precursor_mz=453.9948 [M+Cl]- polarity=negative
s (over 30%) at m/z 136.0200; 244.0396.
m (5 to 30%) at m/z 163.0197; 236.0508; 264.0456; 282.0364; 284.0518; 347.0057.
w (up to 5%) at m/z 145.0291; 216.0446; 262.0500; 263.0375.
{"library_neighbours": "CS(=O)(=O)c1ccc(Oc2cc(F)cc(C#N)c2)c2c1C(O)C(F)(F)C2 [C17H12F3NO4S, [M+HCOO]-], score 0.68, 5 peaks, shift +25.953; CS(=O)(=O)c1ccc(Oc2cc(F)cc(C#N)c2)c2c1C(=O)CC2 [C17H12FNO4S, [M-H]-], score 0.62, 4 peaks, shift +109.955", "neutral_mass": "419.0251", "formula": "C17H10F5NO4S", "class": "Organooxygen compounds / Ethers", "smiles": "C1c2c(Oc3cc(F)cc(C#N)c3)ccc(S(=O)(=O)C(F)F)c2C(O)C1(F)F", "name": "(Rac)-PT2399", "instrument": "Orbitrap ID-X", "collision_energy": "NCE 60%"}
